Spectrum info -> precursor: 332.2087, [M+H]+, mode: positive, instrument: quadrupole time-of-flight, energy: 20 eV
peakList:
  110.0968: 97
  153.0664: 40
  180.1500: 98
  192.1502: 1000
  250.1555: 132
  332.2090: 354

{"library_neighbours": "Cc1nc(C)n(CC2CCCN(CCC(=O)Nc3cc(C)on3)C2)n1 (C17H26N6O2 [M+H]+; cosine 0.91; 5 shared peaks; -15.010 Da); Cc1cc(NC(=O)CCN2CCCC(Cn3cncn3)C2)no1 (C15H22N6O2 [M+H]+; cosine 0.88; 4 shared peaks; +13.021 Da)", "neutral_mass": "331.2008", "formula": "C17H25N5O2", "fragments": "250.1555 C13H20N3O2+, 192.1502 C11H18N3+, 180.1500 C10H18N3+, 153.0664 C7H9N2O2+, 110.0968 C7H12N+", "smiles": "Cc1cnn(CC2CCCCN2CCC(=O)Nc2cc(C)on2)c1", "name": "N-(5-methyl-1,2-oxazol-3-yl)-3-{2-[(4-methyl-1H-pyrazol-1-yl)methyl]piperidin-1-yl}propanamide"}
